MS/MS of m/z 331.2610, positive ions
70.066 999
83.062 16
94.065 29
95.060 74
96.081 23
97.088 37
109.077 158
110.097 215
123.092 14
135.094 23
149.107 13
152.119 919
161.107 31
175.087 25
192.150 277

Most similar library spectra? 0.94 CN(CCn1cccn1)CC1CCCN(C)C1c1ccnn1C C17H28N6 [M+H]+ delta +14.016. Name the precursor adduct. [M+H]+. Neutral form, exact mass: 330.2532. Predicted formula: C18H30N6. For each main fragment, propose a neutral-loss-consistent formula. 192.150 C11H18N3+, 152.119 C8H14N3+, 110.097 C7H12N+, 109.077 C6H9N2+, 70.066 C4H8N+. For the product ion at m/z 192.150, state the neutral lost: C7H13N3. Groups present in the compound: tertiary amine; piperidine; pyrazole. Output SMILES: Cc1cnn(CCN(C)CC2CCCN(C)C2c2ccnn2C)c1. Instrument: Bruker timsTOF Pro 2. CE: 40 eV. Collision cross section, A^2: 177.0.
